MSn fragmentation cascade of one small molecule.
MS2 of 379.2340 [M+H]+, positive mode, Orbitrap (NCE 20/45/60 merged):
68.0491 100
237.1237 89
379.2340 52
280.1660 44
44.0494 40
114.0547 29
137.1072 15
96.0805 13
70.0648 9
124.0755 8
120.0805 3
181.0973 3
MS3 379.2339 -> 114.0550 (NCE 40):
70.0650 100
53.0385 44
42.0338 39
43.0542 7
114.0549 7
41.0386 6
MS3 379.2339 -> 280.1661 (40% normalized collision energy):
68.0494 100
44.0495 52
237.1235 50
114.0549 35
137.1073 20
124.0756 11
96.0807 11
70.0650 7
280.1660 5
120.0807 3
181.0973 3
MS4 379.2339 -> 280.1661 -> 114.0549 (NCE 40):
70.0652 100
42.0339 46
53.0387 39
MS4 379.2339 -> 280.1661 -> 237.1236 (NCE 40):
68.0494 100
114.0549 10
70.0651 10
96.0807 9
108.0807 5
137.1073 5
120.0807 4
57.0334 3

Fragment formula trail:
C19H31N4O4+ -(C14H23N3O2)-> C5H8NO2+
C19H31N4O4+ -(C5H9NO)-> C14H22N3O3+ -(C9H14N2O)-> C5H8NO2+
C19H31N4O4+ -(C5H9NO)-> C14H22N3O3+ -(C2H5N)-> C12H17N2O3+
Q: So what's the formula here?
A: C19H30N4O4
Q: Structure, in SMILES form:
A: CCC(=O)N1CC2OC(=O)N(C3CCN(CC(=O)N(C)C4CC4)CC3)C2C1
